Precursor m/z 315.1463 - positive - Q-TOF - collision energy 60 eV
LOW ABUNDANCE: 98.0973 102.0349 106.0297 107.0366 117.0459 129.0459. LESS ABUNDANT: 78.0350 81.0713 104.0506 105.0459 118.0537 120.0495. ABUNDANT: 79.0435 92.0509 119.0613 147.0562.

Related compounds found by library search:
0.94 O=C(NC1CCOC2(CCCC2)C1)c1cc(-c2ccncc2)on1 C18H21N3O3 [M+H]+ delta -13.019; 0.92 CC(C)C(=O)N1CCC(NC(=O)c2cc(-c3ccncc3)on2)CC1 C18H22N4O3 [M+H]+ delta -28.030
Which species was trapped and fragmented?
[M+H]+
Neutral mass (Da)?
314.1379
Formula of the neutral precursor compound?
C16H18N4O3
Molecular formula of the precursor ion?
C16H19N4O3+
Annotate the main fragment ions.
147.0562 C8H7N2O+, 119.0613 C7H7N2+, 118.0537 C7H6N2+, 104.0506 C7H6N+, 92.0509 C6H6N+, 81.0713 C6H9+, 79.0435 C5H5N+, 78.0350 C5H4N+
Going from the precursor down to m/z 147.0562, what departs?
C8H12N2O2
IHD?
10
Candidate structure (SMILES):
NC(=O)C1(NC(=O)c2cc(-c3ccncc3)on2)CCCCC1
